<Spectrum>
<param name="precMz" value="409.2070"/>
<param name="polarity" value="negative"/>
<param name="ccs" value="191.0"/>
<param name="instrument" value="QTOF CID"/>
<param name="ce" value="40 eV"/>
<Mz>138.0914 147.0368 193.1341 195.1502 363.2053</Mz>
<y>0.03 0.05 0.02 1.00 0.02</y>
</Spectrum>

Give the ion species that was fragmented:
[M+HCOO]-
Candidate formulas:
C16H27F3N4O2 (+0.5 ppm), C17H31F2N2O2P (-0.9 ppm), C21H32O3S (+4.3 ppm), C13H28N6O6 (+4.8 ppm), C15H29FN4O5 (-9.3 ppm); 36 CHNOPSFCl formulas within 10 ppm
Empirical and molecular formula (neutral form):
C16H27F3N4O2
Write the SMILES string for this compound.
CC(=O)N1CCN(C(=O)NC(CCN)C(F)(F)F)CC12CCCCC2
